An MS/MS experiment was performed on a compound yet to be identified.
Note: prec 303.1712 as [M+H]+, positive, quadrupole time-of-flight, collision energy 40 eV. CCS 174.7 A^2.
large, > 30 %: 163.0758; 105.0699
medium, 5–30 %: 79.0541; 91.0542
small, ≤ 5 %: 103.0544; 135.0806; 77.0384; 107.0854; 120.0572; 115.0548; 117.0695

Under [M+H]+, neutral M equals 303.1712 - 1.0073 = 302.1639 Da.
Q: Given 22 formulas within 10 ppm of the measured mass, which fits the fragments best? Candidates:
C10H22N8OS +0.6 ppm, 99%
C17H22N2O3 +2.9 ppm, 99%
C12H23ClN6O +5.7 ppm, 96%
C11H23N6O2P +6.3 ppm, 99%
C10H19FN8O2 +8.0 ppm, 99%
Candidate C17H22N2O3 preferred (+2.9 ppm, RDBE 8); candidates such as C10H22N8OS achieve the same coverage only with more heteroatom kinds.
Breaking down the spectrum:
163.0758 C10H11O2+, loss of C7H12N2O
135.0806 C9H11O+, loss of C8H12N2O2
105.0699 C8H9+, loss of C9H14N2O3
103.0544 C8H7+, loss of C9H16N2O3
91.0542 C7H7+, loss of C10H16N2O3
79.0541 C6H7+, loss of C11H16N2O3
Proposed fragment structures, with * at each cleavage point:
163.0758 *C(=O)c1cc(C)c(OC)c(C)c1
135.0806 *c1cc(C)c(OC)c(C)c1
105.0699 *c1cc(C)c(*)c(C)c1
103.0544 *c1cc(C)c(*)c(C)c1
ID: COc1c(C)cc(C(=O)N2C3CCC2CC(=O)NC3)cc1C  FORMULA: C17H22N2O3
